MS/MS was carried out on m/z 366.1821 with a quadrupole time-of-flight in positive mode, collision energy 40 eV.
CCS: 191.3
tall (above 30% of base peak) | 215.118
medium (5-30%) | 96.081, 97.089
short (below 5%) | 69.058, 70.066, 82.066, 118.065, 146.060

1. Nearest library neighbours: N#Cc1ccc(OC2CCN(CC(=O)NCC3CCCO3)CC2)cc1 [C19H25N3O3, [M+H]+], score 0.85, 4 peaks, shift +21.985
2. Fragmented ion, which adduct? [M+H]+
3. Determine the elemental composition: C21H23N3O3
4. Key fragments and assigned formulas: 215.118 C13H15N2O+; 146.060 C9H8NO+; 97.089 C6H11N+; 96.081 C6H10N+
5. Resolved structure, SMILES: COc1ccc(NC(=O)C2CCCN2CCOc2cccc(C#N)c2)cc1
6. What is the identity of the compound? 1-[2-(3-cyanophenoxy)ethyl]-N-(4-methoxyphenyl)pyrrolidine-2-carboxamide
